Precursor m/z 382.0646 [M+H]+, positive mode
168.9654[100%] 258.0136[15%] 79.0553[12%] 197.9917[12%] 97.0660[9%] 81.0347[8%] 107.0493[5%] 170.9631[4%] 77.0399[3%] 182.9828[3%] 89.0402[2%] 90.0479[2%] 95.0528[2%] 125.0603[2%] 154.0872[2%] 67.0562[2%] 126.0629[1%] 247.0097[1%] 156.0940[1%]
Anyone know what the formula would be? C17H20BrNO4
Enter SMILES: O=C(O)CCN(Cc1cccc(Br)c1)C(=O)C1CC2CCC1O2
Instrument: Bruker timsTOF Pro 2
CE: 40 eV
Collision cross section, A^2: 177.6
